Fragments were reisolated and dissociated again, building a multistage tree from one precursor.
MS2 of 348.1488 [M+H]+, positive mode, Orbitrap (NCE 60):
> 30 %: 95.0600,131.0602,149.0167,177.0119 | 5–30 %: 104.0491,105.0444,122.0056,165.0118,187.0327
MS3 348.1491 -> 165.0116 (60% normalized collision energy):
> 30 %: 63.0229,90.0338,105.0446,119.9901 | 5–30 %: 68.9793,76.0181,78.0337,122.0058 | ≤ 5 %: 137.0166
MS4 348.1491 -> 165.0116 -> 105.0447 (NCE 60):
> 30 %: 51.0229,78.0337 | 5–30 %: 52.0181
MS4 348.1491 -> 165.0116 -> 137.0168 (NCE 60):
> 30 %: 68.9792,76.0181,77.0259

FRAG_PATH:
C16H22N5O2S+ -(C9H17N3O)-> C7H5N2OS+ -(COS)-> C6H5N2+
C16H22N5O2S+ -(C9H17N3O)-> C7H5N2OS+ -(CO)-> C6H5N2S+
What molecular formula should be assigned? C16H21N5O2S
Which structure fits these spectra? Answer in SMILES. c1(NCCCC)cc(C#N)ccc1S(=O)(=O)NCCc1cn[nH]c1
